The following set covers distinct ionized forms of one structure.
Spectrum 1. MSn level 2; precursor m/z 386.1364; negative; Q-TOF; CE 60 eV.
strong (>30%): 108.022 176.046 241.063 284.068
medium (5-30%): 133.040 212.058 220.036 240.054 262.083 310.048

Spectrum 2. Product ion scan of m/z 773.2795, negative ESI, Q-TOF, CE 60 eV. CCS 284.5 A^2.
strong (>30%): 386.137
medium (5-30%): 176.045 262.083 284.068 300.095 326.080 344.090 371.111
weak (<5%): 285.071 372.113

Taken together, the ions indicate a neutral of 387.1437 from 386.1364 as [M-H]-, 387.1434 from 773.2795 as [2M-H]-.
formula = C19H21N3O6
fragments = from the [M-H]- precursor, 310.048 C15H8N3O5-; 284.068 C14H10N3O4-; 220.036 C9H6N3O4-; 176.046 C8H6N3O2-; 108.022 C4H2N3O-
smiles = COc1cc(C2C(C(=O)OC(C)C)=C(C)Nc3[nH]c(=O)[nH]c(=O)c32)ccc1O
